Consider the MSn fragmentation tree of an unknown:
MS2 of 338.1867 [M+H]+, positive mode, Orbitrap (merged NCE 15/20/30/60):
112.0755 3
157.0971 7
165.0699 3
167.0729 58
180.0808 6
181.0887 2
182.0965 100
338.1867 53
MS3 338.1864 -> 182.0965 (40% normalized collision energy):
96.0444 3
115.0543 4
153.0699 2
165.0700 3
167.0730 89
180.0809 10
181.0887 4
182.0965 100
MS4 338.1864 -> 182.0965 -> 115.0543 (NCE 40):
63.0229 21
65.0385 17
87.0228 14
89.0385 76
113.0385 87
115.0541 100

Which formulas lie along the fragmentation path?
C20H24N3O2+ -(C7H12N2O2)-> C13H12N+
{"formula": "C20H23N3O2", "smiles": "CC(NC(=O)C1(C)CCC(=O)NC1)c1ccc(-c2cccnc2)cc1"}
